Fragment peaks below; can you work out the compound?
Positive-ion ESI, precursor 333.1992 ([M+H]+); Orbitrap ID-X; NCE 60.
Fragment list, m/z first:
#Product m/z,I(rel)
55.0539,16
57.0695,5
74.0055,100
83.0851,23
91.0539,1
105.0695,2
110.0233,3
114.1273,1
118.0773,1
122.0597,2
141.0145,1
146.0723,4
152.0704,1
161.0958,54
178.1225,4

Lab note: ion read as [M+H]+, so M = 333.1992 - 1.0073 = 332.1919 Da.
13 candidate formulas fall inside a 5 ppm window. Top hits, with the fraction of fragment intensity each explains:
C9H26F2N8OS +0.3 ppm, 94%
C19H28N2OS -0.9 ppm, 98%
C12H25FN8S +3.7 ppm, 69%
C16H29FN2O2S -4.4 ppm, 73%
C19H28N2OS accounts for the largest share of fragment intensity and is selected (-0.9 ppm, RDBE 7).
How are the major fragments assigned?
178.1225 C11H16NO+, loss of C8H13NS
161.0958 C11H13O+, loss of C8H16N2S
146.0723 C10H10O+, loss of C9H19N2S
83.0851 C6H11+, loss of C13H18N2OS
74.0055 C2H4NS+, loss of C17H25NO
57.0695 C4H9+, loss of C15H20N2OS; butyl cation
55.0539 C4H7+, loss of C15H22N2OS
Substructure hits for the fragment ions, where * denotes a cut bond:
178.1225 *NC(=O)c1ccc(C(C)(C)C)cc1
161.0958 *C(=O)c1ccc(C(C)(C)C)cc1
83.0851 *C1CCCCC1
74.0055 *C(=S)N(*)C
Final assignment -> 4-tert-butyl-N-[cyclohexyl(methyl)carbamothioyl]benzamide, C19H28N2OS, CN(C(=S)NC(=O)c1ccc(C(C)(C)C)cc1)C1CCCCC1
